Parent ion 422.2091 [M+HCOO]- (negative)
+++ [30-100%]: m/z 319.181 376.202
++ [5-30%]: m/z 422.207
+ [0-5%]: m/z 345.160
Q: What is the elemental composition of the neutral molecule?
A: C23H27N3O2
Q: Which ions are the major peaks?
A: 376.202 C23H26N3O2-, 345.160 C22H21N2O2-, 319.181 C21H23N2O-
Q: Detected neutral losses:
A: CH2O2 (formic acid from the adduct) to 376.202
Q: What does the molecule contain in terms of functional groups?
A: amide; urea; benzene ring
Q: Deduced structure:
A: CNC(=O)NC(C)(C)C(=O)NCC1CC2c3ccccc3C1c1ccccc12
Q: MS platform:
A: Bruker timsTOF Pro 2
Q: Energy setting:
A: 20 eV
Q: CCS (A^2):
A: 201.4
